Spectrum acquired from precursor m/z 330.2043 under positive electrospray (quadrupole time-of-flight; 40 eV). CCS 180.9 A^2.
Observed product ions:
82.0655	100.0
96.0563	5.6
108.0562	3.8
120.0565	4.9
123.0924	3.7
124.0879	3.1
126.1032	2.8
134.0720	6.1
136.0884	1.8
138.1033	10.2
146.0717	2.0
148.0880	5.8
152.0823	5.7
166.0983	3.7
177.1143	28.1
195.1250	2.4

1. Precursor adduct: [M+H]+
2. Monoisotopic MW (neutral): 329.1964
3. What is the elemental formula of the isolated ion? C16H24N7O+
4. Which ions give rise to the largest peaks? 177.1143 C9H13N4+, 148.0880 C8H10N3+, 138.1033 C7H12N3+, 134.0720 C7H8N3+, 82.0655 C5H8N+
5. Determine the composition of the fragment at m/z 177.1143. C9H13N4+
6. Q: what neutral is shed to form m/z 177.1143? C7H11N3O
7. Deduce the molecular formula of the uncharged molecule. C16H23N7O
8. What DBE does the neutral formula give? 9
9. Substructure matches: amide; tertiary amine; aniline nitrogen; pyrrolidine; pyrazole; pyrimidine
10. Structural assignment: Cc1nn(C)c(C)c1NC(=O)CN1CCC(Nc2ncccn2)C1
